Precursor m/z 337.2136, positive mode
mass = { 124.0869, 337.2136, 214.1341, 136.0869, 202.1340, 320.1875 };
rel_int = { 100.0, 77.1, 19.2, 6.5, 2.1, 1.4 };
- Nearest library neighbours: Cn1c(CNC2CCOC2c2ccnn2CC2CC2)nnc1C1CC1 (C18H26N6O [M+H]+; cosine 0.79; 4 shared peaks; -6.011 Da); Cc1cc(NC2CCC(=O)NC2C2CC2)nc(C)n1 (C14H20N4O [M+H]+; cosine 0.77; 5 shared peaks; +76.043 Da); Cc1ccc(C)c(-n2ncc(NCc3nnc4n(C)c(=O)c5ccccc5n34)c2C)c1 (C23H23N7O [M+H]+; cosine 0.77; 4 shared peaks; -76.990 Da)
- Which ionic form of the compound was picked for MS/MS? [M+H]+
- Mass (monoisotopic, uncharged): 336.2062
- Which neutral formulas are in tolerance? C19H24N6 (+0.2 ppm), C16H33FN2S2 (-1.8 ppm), C18H28F4O (-3.9 ppm); 13 CHNOPSFCl formulas within 5 ppm
- Write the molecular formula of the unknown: C19H24N6
- What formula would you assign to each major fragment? 214.1341 C13H16N3+; 136.0869 C7H10N3+; 124.0869 C6H10N3+
- Output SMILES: Cc1ccc(C)c(-n2ncc(NCc3nnc4n3CCCC4)c2C)c1
- Title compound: 1-(2,5-dimethylphenyl)-5-methyl-N-({5H,6H,7H,8H-[1,2,4]triazolo[4,3-a]pyridin-3-yl}methyl)-1H-pyrazol-4-amine
- Instrument: Orbitrap ID-X
- Energy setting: NCE 20
